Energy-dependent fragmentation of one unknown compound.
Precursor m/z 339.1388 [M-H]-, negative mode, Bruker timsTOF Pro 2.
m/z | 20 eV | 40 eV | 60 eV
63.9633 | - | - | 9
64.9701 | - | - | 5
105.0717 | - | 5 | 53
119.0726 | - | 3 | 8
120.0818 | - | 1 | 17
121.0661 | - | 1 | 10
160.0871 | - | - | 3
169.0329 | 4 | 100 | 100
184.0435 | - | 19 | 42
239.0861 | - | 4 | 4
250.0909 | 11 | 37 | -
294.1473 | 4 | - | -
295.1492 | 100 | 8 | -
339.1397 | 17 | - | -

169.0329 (C8H9O2S-) becomes the base peak at high energy, while 295.1492 (C15H23N2O2S-) holds that role at low energy.
Question: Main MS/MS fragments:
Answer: 295.1492 C15H23N2O2S-; 250.0909 C13H16NO2S-; 184.0435 C8H10NO2S-; 169.0329 C8H9O2S-; 121.0661 C8H9O-; 120.0818 C8H10N-; 105.0717 C8H9-
Question: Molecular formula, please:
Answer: C16H24N2O4S
Question: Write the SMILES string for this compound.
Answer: CCc1ccc(S(=O)(=O)N2CC(C(=O)O)CC(N(C)C)C2)cc1
